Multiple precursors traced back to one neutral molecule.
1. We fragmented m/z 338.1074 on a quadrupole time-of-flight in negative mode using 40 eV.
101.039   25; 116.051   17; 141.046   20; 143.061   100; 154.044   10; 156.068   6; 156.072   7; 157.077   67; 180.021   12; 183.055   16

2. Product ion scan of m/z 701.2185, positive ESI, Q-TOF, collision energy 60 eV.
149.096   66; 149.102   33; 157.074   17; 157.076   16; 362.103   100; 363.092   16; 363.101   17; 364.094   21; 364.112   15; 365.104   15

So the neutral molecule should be 339.1147 from 338.1074 as [M-H]-, 339.1146 from 701.2185 as [2M+Na]+.
So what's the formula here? C19H18ClN3O. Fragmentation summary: from the [M-H]- precursor, 157.077 C10H9N2-, 143.061 C9H7N2-, 141.046 C9H5N2-, 116.051 C8H6N-, 101.039 C8H5-. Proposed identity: N-(2-chloro-4,6-dimethylphenyl)-2-(4-phenyl-1H-pyrazol-1-yl)acetamide. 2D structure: Cc1cc(C)c(NC(=O)Cn2cc(-c3ccccc3)cn2)c(Cl)c1.
